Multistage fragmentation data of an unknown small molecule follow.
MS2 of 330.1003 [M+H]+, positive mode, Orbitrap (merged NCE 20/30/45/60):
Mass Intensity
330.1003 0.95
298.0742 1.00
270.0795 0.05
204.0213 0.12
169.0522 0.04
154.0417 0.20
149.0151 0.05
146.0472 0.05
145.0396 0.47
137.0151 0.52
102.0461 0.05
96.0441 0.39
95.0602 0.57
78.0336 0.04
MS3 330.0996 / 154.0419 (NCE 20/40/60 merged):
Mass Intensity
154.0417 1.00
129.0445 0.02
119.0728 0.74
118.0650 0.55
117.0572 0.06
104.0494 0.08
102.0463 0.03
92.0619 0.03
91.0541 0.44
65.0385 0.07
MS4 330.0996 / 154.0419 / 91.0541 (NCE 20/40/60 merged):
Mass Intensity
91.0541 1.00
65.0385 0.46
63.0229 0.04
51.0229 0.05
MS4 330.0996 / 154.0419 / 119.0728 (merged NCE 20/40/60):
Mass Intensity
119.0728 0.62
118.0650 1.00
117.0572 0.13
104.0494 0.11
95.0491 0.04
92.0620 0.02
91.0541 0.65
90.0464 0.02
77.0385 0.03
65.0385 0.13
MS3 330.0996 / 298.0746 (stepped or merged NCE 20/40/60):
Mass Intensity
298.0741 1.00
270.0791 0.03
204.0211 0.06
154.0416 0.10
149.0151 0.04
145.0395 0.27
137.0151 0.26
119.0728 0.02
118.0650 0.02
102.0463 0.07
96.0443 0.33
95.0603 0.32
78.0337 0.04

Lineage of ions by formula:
C17H17ClN3O2+, minus C9H8N2O2 gives C8H9ClN+, minus CH2ClN gives C7H7+
C17H17ClN3O2+, minus C9H8N2O2 gives C8H9ClN+, minus Cl gives C8H9N+
C17H17ClN3O2+, minus CH4O gives C16H13ClN3O+
Formula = C17H16ClN3O2
Smiles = COC(CNc1cc(=O)n2ccccc2n1)c1ccccc1Cl
